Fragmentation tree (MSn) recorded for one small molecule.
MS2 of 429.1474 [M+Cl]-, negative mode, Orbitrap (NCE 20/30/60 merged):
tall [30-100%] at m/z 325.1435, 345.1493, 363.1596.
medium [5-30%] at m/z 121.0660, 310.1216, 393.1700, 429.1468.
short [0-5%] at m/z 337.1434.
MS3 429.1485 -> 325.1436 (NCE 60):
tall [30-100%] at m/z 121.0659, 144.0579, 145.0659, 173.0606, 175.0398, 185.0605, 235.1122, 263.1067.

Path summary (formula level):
C21H27ClFO6- -(CH6ClFO2)-> C20H21O4-
FORMULA: C21H27FO6
CLASS: Lipids and lipid-like molecules > Steroids and steroid derivatives > Hydroxysteroids
SMILES: CC12C=CC(=O)C=C1CCC1C3CC(O)C(O)(C(=O)CO)C3(C)CC(O)C12F
NAME: triamcinolone
